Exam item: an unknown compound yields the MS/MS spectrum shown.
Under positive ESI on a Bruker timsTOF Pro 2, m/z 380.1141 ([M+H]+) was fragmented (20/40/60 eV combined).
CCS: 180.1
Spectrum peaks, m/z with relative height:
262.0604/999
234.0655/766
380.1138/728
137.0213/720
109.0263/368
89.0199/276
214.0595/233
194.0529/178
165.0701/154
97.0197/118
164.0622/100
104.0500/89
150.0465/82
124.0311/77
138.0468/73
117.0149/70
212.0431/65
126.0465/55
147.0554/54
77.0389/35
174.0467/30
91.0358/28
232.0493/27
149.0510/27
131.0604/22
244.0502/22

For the [M+H]+ case the neutral comes to 380.1141 - 1.0073 = 379.1068 Da.
Taking C17H13F4N5O from the 127 candidates at 10 ppm (+3.2 ppm error, RDBE 12).
Going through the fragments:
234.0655 C9H8F4N3+, loss of C8H6N2O
194.0529 C9H6F2N3+, loss of C8H8F2N2O
109.0263 C4H4F3+, loss of C13H10FN5O
97.0197 C4H2FN2+, loss of C13H12F3N3O
89.0199 C4H3F2+, loss of C13H11F2N5O
Pieces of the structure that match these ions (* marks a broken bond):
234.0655 *C1(C(F)(F)F)CCN(c2cnc(F)cn2)C1
97.0197 *c1cnc(F)cn1
Result: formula C17H13F4N5O, SMILES Fc1cnc(N2CCC(c3nc(-c4ccccc4)no3)(C(F)(F)F)C2)cn1
